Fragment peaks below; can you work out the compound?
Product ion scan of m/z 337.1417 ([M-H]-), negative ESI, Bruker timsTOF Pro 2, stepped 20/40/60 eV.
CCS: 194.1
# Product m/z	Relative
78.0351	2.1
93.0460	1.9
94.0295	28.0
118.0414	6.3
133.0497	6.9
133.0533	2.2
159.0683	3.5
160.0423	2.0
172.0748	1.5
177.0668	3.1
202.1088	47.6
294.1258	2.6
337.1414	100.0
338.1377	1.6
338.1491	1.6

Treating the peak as [M-H]- leaves a neutral of 337.1417 + 1.0073 = 338.1490 Da.
Note: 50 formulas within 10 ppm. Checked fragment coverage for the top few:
C17H18N6O2 -0.4 ppm, 97%
C16H22N2O6 +3.5 ppm, 95%
C14H19FN6O3 -3.8 ppm, 97%
C15H23N4O3P -5.3 ppm, 97%
Equal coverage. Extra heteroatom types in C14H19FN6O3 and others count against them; C17H18N6O2 stands (-0.4 ppm, RDBE 12).
Annotated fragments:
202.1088 C10H12N5-, loss of C7H5NO2
177.0668 C9H9N2O2-, loss of C8H8N4
159.0683 C8H7N4-, loss of C9H10N2O2
118.0414 C6H4N3-, loss of C11H13N3O2
94.0295 C5H4NO-, loss of C12H13N5O
ID: O=C(COc1cccnc1)N1CCC(Nc2ccc3nccn3n2)C1  FORMULA: C17H18N6O2
